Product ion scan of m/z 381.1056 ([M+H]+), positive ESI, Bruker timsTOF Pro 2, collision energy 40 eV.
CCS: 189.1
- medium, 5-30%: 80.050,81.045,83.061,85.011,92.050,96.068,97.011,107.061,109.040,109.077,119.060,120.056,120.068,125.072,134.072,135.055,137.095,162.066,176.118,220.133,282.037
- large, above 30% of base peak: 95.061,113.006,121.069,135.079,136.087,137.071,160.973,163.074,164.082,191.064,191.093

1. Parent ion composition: C16H21N4O3S2+
2. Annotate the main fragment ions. 191.093 C9H11N4O+; 164.082 C8H10N3O+; 160.973 C5H5O2S2+
3. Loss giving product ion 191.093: C7H10O2S2
4. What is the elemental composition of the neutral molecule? C16H20N4O3S2
5. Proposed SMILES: Cc1csc(S(=O)(=O)NC2CC(=O)N(C3CC3)C2c2ccnn2C)c1
6. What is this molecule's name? N-[(2R,3R)-1-cyclopropyl-2-(1-methyl-1H-pyrazol-5-yl)-5-oxopyrrolidin-3-yl]-4-methylthiophene-2-sulfonamide
